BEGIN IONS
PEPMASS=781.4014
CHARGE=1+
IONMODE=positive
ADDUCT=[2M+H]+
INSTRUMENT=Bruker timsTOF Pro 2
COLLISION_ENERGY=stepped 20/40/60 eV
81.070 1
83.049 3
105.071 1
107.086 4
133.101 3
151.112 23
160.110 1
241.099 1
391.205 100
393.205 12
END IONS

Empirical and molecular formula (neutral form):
C21H30N2O3S
rdbe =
8
Top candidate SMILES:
O=S(=O)(c1ccc(CNC2C3CCOC3C23CCCC3)cc1)N1CCCC1
